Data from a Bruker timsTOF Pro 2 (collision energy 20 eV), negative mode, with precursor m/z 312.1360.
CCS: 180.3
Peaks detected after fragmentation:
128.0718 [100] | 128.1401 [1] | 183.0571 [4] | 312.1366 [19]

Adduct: [M-H]-
Candidate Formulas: C9H21ClFN7O2 (+1.1 ppm), C17H19N3O3 (+2.0 ppm), C17H19F4N (-6.7 ppm); 35 CHNOPSFCl formulas within 10 ppm
Formula: C17H19N3O3
Precursor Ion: C17H18N3O3-
Fragments: 183.0571 C11H7N2O-, 128.0718 C6H10NO2-
Smiles: c1ccn(-c2ccc(CC(=O)N3CCC(C(=O)O)CC3)cc2)n1
